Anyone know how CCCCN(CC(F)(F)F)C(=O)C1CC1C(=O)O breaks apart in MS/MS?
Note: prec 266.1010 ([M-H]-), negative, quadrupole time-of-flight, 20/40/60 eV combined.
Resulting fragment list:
strong (>30%): 178.0878 206.0825 226.0890
medium (5-30%): 107.0138 162.0926 169.0189 246.0949 266.1016
